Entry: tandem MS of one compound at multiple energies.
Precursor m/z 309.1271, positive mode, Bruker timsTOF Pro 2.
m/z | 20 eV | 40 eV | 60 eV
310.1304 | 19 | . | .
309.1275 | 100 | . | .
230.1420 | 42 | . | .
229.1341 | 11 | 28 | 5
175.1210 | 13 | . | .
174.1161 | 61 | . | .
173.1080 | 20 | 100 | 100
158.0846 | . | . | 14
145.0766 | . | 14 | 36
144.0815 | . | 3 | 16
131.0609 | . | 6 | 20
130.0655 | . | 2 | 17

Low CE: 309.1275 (C15H21N2O3S+) most intense. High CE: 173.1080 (C11H13N2+) most intense.
Question: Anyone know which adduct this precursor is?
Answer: [M+H]+
Question: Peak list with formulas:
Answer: 230.1420 C14H18N2O+, 229.1341 C14H17N2O+, 174.1161 C11H14N2+, 173.1080 C11H13N2+, 158.0846 C10H10N2+, 145.0766 C9H9N2+, 144.0815 C10H10N+, 131.0609 C8H7N2+
Question: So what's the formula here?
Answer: C15H20N2O3S
Question: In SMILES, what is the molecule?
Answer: CC(C(=O)N1CCN(C2CC2)c2ccccc21)S(C)(=O)=O
